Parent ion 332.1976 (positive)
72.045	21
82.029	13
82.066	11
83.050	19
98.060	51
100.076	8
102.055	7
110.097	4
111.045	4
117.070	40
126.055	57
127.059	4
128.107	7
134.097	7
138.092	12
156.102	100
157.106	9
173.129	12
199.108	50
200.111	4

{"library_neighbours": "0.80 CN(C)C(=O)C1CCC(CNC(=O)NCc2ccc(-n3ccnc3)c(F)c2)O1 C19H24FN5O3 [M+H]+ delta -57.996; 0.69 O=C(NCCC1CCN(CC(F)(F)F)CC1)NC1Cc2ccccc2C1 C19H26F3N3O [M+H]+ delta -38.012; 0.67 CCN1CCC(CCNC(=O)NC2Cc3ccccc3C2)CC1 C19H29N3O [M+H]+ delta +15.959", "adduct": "[M+H]+", "candidate_formulas": "C11H25N9OS (+0.1 ppm), C18H25N3O3 (+2.2 ppm), C15H26F5NO (-9.5 ppm), C16H24F3N3O (+9.6 ppm); 24 CHNOPSFCl formulas within 10 ppm", "formula": "C18H25N3O3", "fragments": "199.108 C9H15N2O3+; 156.102 C8H14NO2+; 126.055 C6H8NO2+; 117.070 C9H9+; 98.060 C5H8NO+", "smiles": "C1CC(CNC(=O)NC2Cc3ccccc3C2)OC1C(=O)N(C)C", "instrument": "Bruker timsTOF Pro 2", "collision_energy": "40 eV", "ccs": "182.9"}
